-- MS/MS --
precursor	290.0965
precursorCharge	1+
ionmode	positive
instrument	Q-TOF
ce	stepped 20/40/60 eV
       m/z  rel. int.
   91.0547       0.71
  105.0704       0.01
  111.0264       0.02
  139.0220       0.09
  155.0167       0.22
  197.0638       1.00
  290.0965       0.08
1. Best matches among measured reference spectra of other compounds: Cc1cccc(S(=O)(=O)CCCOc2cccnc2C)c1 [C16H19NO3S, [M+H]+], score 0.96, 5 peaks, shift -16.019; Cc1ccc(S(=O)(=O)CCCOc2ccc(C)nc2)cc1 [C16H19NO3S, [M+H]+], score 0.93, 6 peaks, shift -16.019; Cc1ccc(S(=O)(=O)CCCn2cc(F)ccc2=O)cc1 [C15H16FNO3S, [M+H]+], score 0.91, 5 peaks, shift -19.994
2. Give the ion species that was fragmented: [M+H]+
3. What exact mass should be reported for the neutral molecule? 289.0885
4. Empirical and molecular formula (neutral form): C14H15N3O2S
5. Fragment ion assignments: 197.0638 C10H13O2S+; 155.0167 C7H7O2S+; 139.0220 C7H7OS+; 91.0547 C7H7+
6. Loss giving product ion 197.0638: C4H3N3
7. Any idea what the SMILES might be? Cc1cccc(S(=O)(=O)CCCn2ccnc2C#N)c1
